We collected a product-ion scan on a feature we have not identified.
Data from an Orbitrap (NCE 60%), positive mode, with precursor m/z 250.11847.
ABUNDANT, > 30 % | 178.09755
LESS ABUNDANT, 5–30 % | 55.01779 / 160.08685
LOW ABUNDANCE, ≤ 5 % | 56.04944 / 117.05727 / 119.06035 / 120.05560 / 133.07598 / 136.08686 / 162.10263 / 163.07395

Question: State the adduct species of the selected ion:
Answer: [M+H]+
Question: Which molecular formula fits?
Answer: C12H15N3O3
Question: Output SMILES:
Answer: c1(C)c2c(C)cc(=O)n(CCC(=O)O)c2nn1C
